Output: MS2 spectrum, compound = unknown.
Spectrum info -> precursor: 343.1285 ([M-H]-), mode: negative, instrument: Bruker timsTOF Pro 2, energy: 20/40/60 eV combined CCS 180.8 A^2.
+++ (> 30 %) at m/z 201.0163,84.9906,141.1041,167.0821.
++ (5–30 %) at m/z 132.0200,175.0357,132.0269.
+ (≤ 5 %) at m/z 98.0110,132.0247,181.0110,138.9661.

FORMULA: C16H19F3N2O3
SMILES: NC(=O)CN(C(=O)Cc1ccc(OC(F)(F)F)cc1)C1CCCC1
